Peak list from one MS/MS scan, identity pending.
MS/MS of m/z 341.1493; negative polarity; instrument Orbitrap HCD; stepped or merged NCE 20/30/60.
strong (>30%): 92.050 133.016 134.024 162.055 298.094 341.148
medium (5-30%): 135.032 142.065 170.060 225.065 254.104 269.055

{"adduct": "[M-H]-", "formula": "C19H22N2O4", "smiles": "CCOc1cc(C=NNc2ccccc2C(=O)O)ccc1OC(C)C", "name": "2-((2E)-2-((3-ethoxy-4-propan-2-yloxyphenyl)methylidene)hydrazinyl)benzoic acid"}
